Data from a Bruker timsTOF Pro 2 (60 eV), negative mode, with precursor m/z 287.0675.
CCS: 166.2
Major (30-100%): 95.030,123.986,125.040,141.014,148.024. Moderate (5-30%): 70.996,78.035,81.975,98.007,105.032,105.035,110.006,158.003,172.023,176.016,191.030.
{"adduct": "[M-H]-", "formula": "C12H14F2N2O2S", "smiles": "NC(=O)c1cc(NC(=O)CC2CCCC2(F)F)cs1"}
